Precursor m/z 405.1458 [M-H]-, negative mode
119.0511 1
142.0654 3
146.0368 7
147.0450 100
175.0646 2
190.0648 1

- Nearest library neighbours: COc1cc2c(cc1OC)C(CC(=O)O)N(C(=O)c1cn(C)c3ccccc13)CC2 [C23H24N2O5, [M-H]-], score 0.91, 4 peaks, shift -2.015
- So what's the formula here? C23H22N2O5
- Give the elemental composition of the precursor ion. C23H21N2O5-
- rdbe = 14
- Elucidated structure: COc1cc2c(cc1OC)C(CC(=O)O)N(C(=O)c1ccc3ccccc3n1)CC2
- Which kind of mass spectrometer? Bruker timsTOF Pro 2
- Collision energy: 60 eV
- Collision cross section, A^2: 206.2
